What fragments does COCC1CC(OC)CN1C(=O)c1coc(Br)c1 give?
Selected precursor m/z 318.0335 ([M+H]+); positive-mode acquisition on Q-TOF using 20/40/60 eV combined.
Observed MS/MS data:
strong (>30%): 172.9237 286.0076
medium (5-30%): 116.9339 318.0344 144.9287
weak (<5%): 157.9600 253.9816 130.9495
CCS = 160.6
